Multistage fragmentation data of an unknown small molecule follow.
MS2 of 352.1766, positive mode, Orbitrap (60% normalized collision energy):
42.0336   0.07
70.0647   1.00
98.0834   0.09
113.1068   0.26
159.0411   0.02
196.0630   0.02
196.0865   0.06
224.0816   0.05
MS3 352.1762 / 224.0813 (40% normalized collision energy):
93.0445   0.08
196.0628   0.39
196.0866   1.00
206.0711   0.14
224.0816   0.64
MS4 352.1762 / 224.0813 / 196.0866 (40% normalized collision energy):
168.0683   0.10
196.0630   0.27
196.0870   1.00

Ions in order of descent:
C19H22N5O2+, minus C6H12N2O gives C13H10N3O+, minus CO gives C12H10N3+
{"adduct": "[M+H]+", "formula": "C19H21N5O2", "smiles": "CN1CCN(CC(=O)N2c3ccccc3C(=O)Nc3cccnc32)CC1", "name": "pirenzepine"}
